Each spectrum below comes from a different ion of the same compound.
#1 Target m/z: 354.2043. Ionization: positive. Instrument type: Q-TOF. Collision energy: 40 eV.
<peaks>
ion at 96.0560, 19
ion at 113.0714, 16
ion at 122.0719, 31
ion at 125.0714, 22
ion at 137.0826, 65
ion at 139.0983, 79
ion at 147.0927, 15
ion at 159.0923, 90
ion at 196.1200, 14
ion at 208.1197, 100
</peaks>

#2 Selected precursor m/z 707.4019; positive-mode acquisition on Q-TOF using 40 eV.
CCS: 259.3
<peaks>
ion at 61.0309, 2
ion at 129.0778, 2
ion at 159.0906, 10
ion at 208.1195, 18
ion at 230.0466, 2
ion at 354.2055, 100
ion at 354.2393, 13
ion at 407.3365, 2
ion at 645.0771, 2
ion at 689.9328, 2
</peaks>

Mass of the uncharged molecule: 353.1970 from 354.2043 as [M+H]+, 353.1973 from 707.4019 as [2M+H]+.
Composition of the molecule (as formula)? C18H23N7O
Main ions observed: from the [M+H]+ precursor, 208.1197 C9H14N5O+; 159.0923 C10H11N2+; 139.0983 C6H11N4+; 137.0826 C6H9N4+; 122.0719 C6H8N3+
What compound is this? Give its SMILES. CNC(=O)C1Cn2c(C)nnc2CN1CCc1nc2ccccc2n1C
